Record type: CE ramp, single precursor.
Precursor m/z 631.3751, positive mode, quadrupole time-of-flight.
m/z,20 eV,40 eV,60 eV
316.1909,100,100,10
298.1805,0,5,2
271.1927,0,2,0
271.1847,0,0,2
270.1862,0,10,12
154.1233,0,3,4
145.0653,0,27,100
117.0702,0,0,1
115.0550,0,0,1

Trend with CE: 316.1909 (C19H26NO3+) dominant early, 145.0653 (C10H9O+) dominant late.
Note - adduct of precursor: [2M+H]+. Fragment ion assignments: 316.1909 C19H26NO3+; 270.1862 C18H24NO+; 145.0653 C10H9O+. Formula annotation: C19H25NO3. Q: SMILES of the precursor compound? CC(C)(C(=O)O)C1CCCN(C(=O)c2cccc(C3CC3)c2)C1.
